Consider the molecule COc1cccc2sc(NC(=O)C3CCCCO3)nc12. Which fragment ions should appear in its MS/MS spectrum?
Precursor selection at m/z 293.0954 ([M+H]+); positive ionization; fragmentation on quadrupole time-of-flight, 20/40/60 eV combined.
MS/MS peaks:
85.0656 (126, C5H9O+), 111.0146 (29), 139.0098 (32), 166.0207 (378, C7H6N2OS+), 181.0443 (999, C8H9N2OS+), 192.0001 (30, C8H4N2O2S+), 207.0238 (35, C9H7N2O2S+), 293.0959 (800, C14H17N2O3S+)
